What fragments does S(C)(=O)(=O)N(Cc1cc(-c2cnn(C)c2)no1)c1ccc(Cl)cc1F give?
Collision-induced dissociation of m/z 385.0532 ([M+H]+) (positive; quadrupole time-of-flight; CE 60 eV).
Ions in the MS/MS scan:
tall (> 30 %): 156.002 [C7H4ClFN+],108.056
medium (5–30 %): 305.061 [C14H11ClFN4O+],158.017 [C7H6ClFN+],150.066 [C7H8N3O+],148.050 [C7H6N3O+],135.047,122.072 [C6H8N3+],120.056 [C6H6N3+],109.040,107.060,95.061,93.045,82.054 [C4H6N2+],81.046
short (≤ 5 %): 105.046
